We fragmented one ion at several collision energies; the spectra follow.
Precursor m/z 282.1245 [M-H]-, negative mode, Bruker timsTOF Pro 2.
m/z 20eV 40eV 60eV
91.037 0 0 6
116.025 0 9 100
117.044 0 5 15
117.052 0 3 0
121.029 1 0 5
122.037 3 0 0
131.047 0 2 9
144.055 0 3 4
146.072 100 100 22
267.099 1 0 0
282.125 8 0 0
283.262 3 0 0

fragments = 146.072 C8H8N3-, 117.044 C7H5N2-
formula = C16H17N3O2
smiles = COc1ccc(CN(C)c2nc(C)ccc2C#N)cc1O
